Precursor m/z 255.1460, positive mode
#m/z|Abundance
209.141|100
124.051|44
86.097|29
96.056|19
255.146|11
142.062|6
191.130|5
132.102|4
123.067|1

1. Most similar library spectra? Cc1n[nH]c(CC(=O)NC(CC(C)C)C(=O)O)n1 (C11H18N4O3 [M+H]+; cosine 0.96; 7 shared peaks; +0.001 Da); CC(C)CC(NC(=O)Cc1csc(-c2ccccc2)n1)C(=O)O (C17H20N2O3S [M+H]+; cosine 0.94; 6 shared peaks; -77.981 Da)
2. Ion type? [M+H]+
3. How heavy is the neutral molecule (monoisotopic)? 254.1379
4. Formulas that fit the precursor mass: C11H18N4O3 (+3.3 ppm), C9H20F2N4S (+4.1 ppm), C10H22O7 (+8.5 ppm); 10 CHNOPSFCl formulas within 10 ppm
5. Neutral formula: C11H18N4O3
6. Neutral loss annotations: CH2O2 (formic acid (or H2O + CO)) to 209.141
7. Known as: 2-[2-(3-methyl-1H-1,2,4-triazol-5-yl)acetamido]hexanoic acid
8. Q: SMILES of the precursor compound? CCCCC(NC(=O)Cc1nc(C)n[nH]1)C(=O)O
9. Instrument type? Bruker timsTOF Pro 2
10. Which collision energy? 20 eV
11. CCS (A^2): 166.0
